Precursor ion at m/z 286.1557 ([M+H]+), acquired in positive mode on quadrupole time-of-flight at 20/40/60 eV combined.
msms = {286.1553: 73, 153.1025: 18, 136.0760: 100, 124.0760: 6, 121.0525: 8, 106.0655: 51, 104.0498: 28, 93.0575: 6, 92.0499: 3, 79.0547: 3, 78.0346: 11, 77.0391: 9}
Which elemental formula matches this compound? C16H19N3O2
Structural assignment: COc1cccc(CCNC(=O)CCc2ccncc2)n1
